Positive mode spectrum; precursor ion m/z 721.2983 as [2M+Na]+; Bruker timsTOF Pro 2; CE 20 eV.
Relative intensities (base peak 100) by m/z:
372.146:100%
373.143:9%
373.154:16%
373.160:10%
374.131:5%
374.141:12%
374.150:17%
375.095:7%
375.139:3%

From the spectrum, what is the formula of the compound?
C18H24ClN3O2
Can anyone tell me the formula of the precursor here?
C36H48Cl2N6NaO4+
RDBE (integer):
8
